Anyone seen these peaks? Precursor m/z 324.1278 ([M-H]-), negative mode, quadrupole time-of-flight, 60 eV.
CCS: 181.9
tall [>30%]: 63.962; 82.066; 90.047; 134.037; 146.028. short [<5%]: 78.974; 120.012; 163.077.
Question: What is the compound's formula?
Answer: C16H23NO4S
Question: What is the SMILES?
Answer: CCOC(=O)c1ccc(CS(=O)(=O)NC(C)(C)C2CC2)cc1
